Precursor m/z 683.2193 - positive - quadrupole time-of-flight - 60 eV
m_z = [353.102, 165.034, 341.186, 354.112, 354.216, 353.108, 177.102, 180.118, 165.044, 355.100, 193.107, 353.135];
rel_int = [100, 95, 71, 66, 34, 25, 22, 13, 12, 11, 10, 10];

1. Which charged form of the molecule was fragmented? [2M+Na]+
2. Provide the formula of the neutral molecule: C16H18N4O2S
3. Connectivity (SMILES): c1(OC)cccc(-c2cnc(CSc3nnc(C)n3CC)o2)c1
